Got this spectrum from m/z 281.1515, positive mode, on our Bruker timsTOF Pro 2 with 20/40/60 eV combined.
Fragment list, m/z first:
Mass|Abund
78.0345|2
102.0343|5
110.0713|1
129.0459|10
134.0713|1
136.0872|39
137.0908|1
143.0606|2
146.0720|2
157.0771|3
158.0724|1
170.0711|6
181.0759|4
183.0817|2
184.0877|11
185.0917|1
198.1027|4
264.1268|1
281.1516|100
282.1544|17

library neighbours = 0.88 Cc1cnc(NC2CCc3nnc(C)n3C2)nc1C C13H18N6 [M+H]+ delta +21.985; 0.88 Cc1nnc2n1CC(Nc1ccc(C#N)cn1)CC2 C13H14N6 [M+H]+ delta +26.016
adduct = [M+H]+
formula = C15H16N6
fragments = 184.0877 C11H10N3+, 136.0872 C7H10N3+, 129.0459 C8H5N2+
smiles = Cc1nc2n(n1)CC(Nc1cnc3ccccc3n1)CC2
